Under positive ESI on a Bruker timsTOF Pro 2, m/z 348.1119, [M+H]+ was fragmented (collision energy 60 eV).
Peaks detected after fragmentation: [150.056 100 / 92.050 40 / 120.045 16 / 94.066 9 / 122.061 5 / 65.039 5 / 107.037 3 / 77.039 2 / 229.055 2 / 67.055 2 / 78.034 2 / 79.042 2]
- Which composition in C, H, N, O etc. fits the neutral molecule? C17H18ClN3O3
- Proposed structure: Cc1ccc(C(=O)Nc2ccc(Cl)c(C(=O)N(C)C)c2)c(=O)n1C
